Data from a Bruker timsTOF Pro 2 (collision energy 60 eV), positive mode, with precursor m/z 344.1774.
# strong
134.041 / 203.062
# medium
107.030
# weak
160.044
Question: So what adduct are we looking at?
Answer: [M+H]+
Question: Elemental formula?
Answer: C19H22FN3O2
Question: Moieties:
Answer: amide, alcohol, benzene ring, pyrrolidine, pyrazole, aryl fluoride
Question: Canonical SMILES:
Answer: C1CCC2(CO)CCN(C(=O)c3cc(-c4ccc(F)cc4)n(C)n3)C12
Question: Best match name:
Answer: [(3aS,6aR)-1-[5-(4-fluorophenyl)-1-methyl-1H-pyrazole-3-carbonyl]-octahydrocyclopenta[b]pyrrol-3a-yl]methanol
